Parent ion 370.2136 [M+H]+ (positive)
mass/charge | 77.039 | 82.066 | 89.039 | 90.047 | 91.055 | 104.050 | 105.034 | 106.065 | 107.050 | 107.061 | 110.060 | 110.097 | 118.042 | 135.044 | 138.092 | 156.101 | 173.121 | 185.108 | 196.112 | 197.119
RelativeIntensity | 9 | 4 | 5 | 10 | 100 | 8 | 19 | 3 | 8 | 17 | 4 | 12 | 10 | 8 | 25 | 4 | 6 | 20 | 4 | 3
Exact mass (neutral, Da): 369.2052. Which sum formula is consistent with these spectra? C21H27N3O3. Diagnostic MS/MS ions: 105.034 = benzoyl; 91.055 = benzyl/tropylium; 77.039 = phenyl. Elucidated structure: Cc1cc(C)n(Cc2ccc(C(=O)N3CCCCC3CCC(=O)O)cc2)n1. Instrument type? Bruker timsTOF Pro 2. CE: 60 eV. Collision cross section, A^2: 187.5.
